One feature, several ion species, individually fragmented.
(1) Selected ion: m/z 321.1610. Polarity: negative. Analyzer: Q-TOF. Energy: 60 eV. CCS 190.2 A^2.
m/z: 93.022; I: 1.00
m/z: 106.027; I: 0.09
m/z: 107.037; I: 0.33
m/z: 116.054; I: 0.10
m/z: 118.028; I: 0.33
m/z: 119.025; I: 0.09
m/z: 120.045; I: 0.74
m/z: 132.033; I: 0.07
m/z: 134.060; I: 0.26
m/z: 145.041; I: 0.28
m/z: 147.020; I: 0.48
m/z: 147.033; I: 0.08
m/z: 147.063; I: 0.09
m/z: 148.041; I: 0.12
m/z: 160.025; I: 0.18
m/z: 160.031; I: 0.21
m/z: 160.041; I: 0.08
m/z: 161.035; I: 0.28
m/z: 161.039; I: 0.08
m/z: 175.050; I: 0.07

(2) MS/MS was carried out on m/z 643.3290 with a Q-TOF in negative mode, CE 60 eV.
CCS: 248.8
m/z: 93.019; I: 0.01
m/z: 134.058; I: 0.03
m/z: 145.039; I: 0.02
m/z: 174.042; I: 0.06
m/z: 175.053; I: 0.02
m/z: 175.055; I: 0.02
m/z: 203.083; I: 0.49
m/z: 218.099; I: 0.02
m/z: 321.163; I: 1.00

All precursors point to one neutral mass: 322.1683 from 321.1610 as [M-H]-, 322.1681 from 643.3290 as [2M-H]-.
- Top-ranked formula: C20H22N2O2
- Fragment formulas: from the [2M-H]- precursor, 321.163 C20H21N2O2-; 203.083 C11H11N2O2-; 174.042 C9H6N2O2-
- Translate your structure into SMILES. Cc1ccccc1C1CC(N(C(=O)c2cncc(O)c2)C2CC2)C1
